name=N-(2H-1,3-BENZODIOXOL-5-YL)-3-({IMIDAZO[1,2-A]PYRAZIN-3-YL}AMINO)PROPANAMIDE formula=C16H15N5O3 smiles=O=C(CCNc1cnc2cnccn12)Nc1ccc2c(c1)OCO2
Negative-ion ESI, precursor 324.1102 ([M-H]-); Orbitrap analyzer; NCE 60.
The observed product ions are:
peaks:
- [41.003, 0.92, "C2HO-"]
- [65.998, 0.12, "C3NO-"]
- [68.014, 0.05, "C3H2NO-"]
- [93.034, 0.04, "C6H5O-"]
- [95.013, 0.28]
- [106.029, 0.05]
- [107.037, 0.11]
- [108.045, 0.40]
- [134.024, 0.14]
- [136.040, 1.00]
- [152.034, 0.12]
